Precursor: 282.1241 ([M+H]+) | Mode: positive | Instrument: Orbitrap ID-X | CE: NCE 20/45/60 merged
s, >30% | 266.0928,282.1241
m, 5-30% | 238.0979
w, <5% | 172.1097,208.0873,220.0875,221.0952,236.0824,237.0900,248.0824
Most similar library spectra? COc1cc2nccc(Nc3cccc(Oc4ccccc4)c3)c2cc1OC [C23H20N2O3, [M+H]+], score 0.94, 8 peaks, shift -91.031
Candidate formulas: C16H15N3O2 (+1.4 ppm), C13H16FN3O3 (-2.7 ppm), C8H19N5O4S (+3.7 ppm); 12 CHNOPSFCl formulas within 5 ppm
Suggest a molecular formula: C16H15N3O2
Assigned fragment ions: 266.0928 C15H12N3O2+, 238.0979 C14H12N3O+, 236.0824 C14H10N3O+, 208.0873 C13H10N3+
Report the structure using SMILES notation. c1(Nc2ccccc2)ncnc2cc(OC)c(OC)cc12
